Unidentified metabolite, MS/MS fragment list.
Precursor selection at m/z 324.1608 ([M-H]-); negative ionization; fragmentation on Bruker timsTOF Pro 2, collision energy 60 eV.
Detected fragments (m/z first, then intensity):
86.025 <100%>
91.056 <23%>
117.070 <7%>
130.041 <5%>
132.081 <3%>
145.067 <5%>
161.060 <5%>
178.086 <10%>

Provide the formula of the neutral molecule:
C20H23NO3
Structure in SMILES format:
C(C(=O)NC(C)(Cc1ccccc1)C(=O)O)c1ccc(CC)cc1
